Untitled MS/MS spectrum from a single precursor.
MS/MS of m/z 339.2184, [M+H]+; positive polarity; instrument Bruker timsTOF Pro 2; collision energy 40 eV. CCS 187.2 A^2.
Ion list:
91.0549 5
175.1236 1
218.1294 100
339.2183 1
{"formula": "C20H26N4O", "smiles": "CN(Cc1ccccc1)C(=O)NCC1CCN(c2ccncc2)CC1"}
